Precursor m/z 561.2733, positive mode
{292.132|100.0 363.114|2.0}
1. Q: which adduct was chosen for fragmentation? [2M+Na]+
2. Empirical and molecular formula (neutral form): C17H19NO2
3. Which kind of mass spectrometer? Bruker timsTOF Pro 2
4. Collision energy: stepped 20/40/60 eV
5. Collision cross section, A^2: 228.7
